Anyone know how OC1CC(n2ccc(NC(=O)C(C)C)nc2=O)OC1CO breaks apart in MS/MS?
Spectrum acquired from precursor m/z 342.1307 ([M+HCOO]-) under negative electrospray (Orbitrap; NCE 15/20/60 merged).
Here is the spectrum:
41.9980;0.17,
44.9976;0.10,
91.0295;0.03,
93.0451;0.07,
163.0867;0.16,
253.1185;0.10,
296.1246;1.00
